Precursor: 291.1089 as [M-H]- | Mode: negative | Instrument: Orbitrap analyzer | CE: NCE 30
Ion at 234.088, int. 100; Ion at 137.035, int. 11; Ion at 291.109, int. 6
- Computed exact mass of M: 292.1172
- Formula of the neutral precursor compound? C13H16N4O4
- Putative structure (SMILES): NCC(=O)N1CCCC1C(=O)Nc1ccc([N+](=O)[O-])cc1
